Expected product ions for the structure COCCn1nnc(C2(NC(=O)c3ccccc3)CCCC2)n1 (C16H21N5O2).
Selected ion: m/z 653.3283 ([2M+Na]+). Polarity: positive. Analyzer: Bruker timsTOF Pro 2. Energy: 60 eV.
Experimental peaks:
310.1528 704
237.1000 615
210.0895 999
207.1110 297
189.1001 116
123.0537 558
105.0345 24
Collision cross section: 251.8
